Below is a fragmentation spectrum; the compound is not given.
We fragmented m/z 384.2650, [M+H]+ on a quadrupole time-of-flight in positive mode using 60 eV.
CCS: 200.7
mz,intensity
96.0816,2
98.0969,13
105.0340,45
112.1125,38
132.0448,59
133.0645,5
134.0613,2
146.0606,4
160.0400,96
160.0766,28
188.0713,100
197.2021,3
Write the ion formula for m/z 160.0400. C9H6NO2+
Identify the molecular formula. C23H33N3O2
Moieties: amide, tertiary amine, benzene ring, indole, piperidine
Which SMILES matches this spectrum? CCOc1ccc2cc(C(=O)N3CCCC(CN4CCCCCC4)C3)[nH]c2c1
Known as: 2-{3-[(azepan-1-yl)methyl]piperidine-1-carbonyl}-6-ethoxy-1H-indole
